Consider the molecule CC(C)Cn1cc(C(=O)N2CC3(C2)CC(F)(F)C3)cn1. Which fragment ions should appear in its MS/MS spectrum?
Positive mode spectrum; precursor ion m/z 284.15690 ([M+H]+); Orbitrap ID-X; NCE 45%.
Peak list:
strong (>30%): 151.08649 [C8H11N2O+] 95.02371 [C4H3N2O+]
medium (5-30%): 97.04456 [C6H6F+]
weak (<5%): 284.15799 [C14H20F2N3O+] 57.06962 [C4H9+] 56.01283 [C2H2NO+]
